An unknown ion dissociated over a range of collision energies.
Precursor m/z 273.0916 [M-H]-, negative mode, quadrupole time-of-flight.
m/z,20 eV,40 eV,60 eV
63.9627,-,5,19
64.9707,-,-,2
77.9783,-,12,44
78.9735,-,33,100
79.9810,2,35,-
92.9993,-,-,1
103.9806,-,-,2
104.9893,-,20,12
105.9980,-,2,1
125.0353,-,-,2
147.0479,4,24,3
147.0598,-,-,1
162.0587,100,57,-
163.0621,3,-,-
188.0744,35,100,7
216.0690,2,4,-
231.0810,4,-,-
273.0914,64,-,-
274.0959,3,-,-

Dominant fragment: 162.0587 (C6H12NO2S-) at low energy, 78.9735 (HNO2S-) at high energy.
{"fragments": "188.0744 C8H14NO2S-; 162.0587 C6H12NO2S-; 147.0479 C6H11O2S-; 104.9893 C2H3NO2S-; 79.9810 H2NO2S-; 78.9735 HNO2S-; 77.9783 CH2O2S-; 63.9627 O2S-", "formula": "C11H18N2O4S", "smiles": "CN1C(=O)CC(NS(=O)(=O)CC2CCCC2)C1=O"}
